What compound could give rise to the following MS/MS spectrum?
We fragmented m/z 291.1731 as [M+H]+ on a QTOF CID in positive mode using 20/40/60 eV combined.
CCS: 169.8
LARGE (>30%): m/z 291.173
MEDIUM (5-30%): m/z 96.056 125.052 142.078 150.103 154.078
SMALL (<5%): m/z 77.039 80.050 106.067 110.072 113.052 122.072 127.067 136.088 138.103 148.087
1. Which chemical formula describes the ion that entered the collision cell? C14H20FN6+
2. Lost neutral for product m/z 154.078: C7H11N3
3. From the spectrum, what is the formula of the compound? C14H19FN6
4. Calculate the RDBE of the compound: 8
5. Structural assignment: Cc1nc(C)c(F)c(N2CCC(c3cc(N)[nH]n3)CC2)n1
6. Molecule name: 3-[1-(5-fluoro-2,6-dimethylpyrimidin-4-yl)piperidin-4-yl]-1H-pyrazol-5-amine
